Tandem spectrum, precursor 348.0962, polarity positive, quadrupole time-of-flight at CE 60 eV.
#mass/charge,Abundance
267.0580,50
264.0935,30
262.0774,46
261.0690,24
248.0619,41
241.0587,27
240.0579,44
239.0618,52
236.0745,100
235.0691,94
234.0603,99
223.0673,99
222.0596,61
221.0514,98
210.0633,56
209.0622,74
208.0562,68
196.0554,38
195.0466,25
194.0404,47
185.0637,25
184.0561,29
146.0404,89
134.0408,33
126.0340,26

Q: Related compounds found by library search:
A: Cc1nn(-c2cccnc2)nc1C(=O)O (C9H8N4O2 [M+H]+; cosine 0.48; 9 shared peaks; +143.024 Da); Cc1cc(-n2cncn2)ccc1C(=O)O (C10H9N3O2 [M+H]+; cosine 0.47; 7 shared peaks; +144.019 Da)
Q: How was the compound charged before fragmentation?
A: [M+H]+
Q: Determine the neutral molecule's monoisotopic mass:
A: 347.0882
Q: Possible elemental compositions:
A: C8H14F4N7O2P (+1.9 ppm), C17H12F3N3O2 (+2.2 ppm), C14H13N5O6 (+6.7 ppm), C15H20F2NO2PS (-9.0 ppm); 89 CHNOPSFCl formulas within 10 ppm
Q: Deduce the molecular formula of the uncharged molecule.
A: C17H12F3N3O2
Q: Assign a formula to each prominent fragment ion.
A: 267.0580 C15H8FN2O2+; 262.0774 C16H9FN3+; 248.0619 C15H7FN3+; 236.0745 C15H9FN2+; 146.0404 C9H5FN+
Q: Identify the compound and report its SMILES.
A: Cn1cc(C=Cc2cc(C(=O)O)c3ccc(F)cc3n2)c(C(F)F)n1
Q: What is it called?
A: 2-{2-[3-(difluoromethyl)-1-methyl-1H-pyrazol-4-yl]ethenyl}-7-fluoroquinoline-4-carboxylic acid
